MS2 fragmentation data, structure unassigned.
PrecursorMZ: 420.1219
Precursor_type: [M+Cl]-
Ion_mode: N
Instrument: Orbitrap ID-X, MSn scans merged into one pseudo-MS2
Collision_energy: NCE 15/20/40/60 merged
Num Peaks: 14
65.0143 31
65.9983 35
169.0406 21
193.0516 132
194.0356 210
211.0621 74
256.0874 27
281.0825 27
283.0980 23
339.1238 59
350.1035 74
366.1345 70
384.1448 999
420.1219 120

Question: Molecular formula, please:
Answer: C22H19N5O2
Question: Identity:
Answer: Acumapimod
Question: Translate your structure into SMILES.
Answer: Cc1ccc(C(=O)NC2CC2)cc1-n1ncc(C(=O)c2cccc(C#N)c2)c1N
